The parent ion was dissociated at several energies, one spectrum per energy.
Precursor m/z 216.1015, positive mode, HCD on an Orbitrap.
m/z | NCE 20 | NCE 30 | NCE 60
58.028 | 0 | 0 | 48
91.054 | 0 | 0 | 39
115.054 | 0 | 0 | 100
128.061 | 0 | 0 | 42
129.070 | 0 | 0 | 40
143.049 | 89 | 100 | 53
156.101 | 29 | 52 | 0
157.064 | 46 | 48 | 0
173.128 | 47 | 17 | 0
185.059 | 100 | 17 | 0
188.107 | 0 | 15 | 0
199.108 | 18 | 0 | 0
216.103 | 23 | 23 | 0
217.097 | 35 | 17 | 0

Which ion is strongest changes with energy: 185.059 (C12H9O2+) at the low end, 115.054 (C9H7+) at the high end.
{"adduct": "[M+H-H2O]+", "fragments": "188.107 C12H14NO+, 185.059 C12H9O2+, 157.064 C11H9O+, 143.049 C10H7O+, 129.070 C10H9+, 128.061 C10H8+, 115.054 C9H7+, 91.054 C7H7+", "formula": "C13H15NO3", "class": "Piperidines", "smiles": "CN1C(=O)CCC(C(=O)O)C1c1ccccc1"}
